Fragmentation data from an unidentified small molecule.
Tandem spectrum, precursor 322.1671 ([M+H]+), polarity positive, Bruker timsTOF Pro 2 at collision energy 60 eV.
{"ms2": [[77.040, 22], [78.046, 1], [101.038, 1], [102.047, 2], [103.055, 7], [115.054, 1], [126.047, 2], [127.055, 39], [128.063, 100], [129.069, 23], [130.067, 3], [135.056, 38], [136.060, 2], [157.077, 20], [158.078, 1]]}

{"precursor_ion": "C18H20N5O+", "formula": "C18H19N5O", "rdbe": "12", "groups": "amide, benzene ring, pyrazole", "smiles": "CN(Cc1cc(-c2ccccc2)[nH]n1)C(=O)c1cc(C2CC2)[nH]n1"}
